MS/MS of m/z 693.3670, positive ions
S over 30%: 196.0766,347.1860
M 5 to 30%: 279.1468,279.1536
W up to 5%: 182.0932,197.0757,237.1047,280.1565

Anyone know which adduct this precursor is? [2M+H]+
What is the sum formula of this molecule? C21H22N4O
What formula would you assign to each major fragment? 347.1860 C21H23N4O+; 279.1468 C18H19N2O+; 196.0766 C13H10NO+
In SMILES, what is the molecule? C1C(n2ccnc2)CCCN1C(=O)c1cc(C2CC2)nc2ccccc12
MS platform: Bruker timsTOF Pro 2
Collision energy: 20/40/60 eV combined
CCS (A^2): 260.0
